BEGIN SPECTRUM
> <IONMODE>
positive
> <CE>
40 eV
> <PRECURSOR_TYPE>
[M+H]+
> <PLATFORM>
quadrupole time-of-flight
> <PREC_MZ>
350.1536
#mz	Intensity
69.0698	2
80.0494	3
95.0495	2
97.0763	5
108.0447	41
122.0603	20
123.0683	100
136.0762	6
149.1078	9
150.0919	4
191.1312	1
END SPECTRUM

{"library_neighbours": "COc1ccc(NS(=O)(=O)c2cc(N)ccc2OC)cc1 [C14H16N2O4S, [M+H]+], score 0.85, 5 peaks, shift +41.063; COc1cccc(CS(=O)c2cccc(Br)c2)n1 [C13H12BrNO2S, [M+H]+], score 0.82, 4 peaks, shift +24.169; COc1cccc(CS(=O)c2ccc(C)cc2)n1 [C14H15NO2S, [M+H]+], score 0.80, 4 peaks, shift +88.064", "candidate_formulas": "C17H23N3O3S (+0.9 ppm), C17H20FN3O4 (+7.3 ppm), C9H24FN5O6S (+9.1 ppm); 60 CHNOPSFCl formulas within 10 ppm", "formula": "C17H23N3O3S", "smiles": "Cn1cc(S(=O)(=O)N(c2ccc(OC)cc2)C(C)C2CC2)nc1C"}
